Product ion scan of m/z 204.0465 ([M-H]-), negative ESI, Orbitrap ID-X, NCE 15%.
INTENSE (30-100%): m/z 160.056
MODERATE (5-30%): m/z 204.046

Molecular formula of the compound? C11H8FNO2
Connectivity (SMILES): Cc1nc2cc(F)ccc2cc1C(=O)O
